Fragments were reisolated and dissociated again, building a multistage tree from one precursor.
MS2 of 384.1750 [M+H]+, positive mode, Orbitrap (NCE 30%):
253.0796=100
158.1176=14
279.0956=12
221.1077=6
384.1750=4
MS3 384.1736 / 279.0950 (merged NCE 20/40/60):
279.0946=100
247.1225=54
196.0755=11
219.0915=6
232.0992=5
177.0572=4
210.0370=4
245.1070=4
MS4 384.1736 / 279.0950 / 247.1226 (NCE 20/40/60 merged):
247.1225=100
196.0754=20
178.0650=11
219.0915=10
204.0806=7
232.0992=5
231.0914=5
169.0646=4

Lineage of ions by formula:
C21H26N3O2S+, minus C4H11NO2 gives C17H15N2S+, minus S gives C17H15N2+
Q: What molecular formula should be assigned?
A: C21H25N3O2S
Q: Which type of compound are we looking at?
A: Dibenzothiazepines
Q: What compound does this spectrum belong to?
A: quetiapine
Q: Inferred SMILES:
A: OCCOCCN1CCN(C2=Nc3ccccc3Sc3ccccc32)CC1
